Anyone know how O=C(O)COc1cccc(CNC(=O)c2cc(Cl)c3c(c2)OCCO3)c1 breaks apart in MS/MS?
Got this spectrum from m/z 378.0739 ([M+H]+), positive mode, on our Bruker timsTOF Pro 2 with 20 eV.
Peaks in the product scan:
STRONG (30-100%) at m/z 378.075 [C18H17ClNO6+], 197.000 [C9H6ClO3+], 165.055 [C9H9O3+].
MEDIUM (5-30%) at m/z 332.069 [C17H15ClNO4+].
WEAK (0-5%) at m/z 107.050 [C7H7O+], 320.069 [C16H15ClNO4+].
Collision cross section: 188.6
